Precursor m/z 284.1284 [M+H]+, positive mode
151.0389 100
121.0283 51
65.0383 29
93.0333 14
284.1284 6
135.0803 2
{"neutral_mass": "283.1208", "formula": "C17H17NO3", "fragments": "151.0389 C8H7O3+; 121.0283 C7H5O2+; 65.0383 C5H5+", "smiles": "O=C(NC1(c2ccccc2)CC1)c1occ2c1CCOC2", "instrument": "Orbitrap ID-X", "collision_energy": "stepped or merged NCE 20/30/60"}
